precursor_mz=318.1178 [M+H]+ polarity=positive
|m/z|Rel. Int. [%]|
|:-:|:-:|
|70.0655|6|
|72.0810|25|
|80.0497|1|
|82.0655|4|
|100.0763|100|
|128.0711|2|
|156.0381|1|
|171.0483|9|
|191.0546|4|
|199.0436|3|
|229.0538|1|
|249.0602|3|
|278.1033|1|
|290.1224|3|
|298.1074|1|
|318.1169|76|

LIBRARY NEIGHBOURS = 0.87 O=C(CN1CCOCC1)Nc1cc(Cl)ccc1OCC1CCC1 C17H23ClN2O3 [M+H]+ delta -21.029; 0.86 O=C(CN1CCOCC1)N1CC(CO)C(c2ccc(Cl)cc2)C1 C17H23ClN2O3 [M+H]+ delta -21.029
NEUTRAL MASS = 317.1100
FORMULA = C12H14F3N5O2
GROUPS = secondary amine; morpholine; pyrazole; trifluoromethyl
SMILES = CC1CNCC(c2nc(-c3cn(C)nc3C(F)(F)F)no2)O1
NAME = (2R,6R)-2-methyl-6-{3-[1-methyl-3-(trifluoromethyl)-1H-pyrazol-4-yl]-1,2,4-oxadiazol-5-yl}morpholine
INSTRUMENT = Bruker timsTOF Pro 2
COLLISION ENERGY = 20/40/60 eV combined
CCS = 165.5
